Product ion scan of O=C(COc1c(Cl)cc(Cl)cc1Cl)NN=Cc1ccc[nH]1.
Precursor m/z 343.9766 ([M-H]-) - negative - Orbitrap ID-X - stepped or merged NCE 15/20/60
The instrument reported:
strong (>30%): 194.9172 [C6H2Cl3O-]
medium (5-30%): 179.0282 164.0043
weak (<5%): 251.9387 [C8H5Cl3NO2-]
